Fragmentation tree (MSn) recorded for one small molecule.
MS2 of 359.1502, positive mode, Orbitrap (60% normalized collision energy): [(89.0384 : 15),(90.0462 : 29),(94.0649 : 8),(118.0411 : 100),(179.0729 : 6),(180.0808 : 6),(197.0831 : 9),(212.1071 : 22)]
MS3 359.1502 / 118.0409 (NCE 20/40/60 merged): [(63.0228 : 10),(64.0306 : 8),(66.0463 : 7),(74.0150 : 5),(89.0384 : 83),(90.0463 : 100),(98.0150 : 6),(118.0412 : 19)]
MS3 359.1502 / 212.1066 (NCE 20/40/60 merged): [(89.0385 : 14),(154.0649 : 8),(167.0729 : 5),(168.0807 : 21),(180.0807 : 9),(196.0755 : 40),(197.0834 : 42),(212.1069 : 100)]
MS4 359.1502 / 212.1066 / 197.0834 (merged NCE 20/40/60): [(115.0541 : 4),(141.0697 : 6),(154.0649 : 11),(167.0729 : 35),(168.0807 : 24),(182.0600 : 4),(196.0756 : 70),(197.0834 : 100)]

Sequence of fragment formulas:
C21H19N4O2+, minus C15H15NO2 gives C6H4N3+
C21H19N4O2+, minus C7H5N3O gives C14H14NO+, minus CH3 gives C13H11NO+
{"adduct": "[M+H]+", "formula": "C21H18N4O2", "smiles": "COc1ccccc1NC(=O)c1ccc(Cn2nnc3ccccc32)cc1"}
